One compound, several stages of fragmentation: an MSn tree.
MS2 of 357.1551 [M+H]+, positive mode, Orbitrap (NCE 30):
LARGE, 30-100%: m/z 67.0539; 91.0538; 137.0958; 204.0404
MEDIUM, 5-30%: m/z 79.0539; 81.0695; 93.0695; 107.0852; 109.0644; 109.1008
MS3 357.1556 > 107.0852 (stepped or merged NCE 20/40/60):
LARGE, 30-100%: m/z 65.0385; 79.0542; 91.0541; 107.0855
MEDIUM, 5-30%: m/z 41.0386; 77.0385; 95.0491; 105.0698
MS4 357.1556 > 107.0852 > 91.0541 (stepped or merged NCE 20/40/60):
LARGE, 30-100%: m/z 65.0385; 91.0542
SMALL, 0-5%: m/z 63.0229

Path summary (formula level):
C18H21N4O4+ -(C10H10N4O4)-> C8H11+ -(CH4)-> C7H7+
Formula	C18H20N4O4
Smiles	Cc1cc(C(=O)NC2C3CCOC3C23CCC3)nc2[nH]c(=O)[nH]c(=O)c12
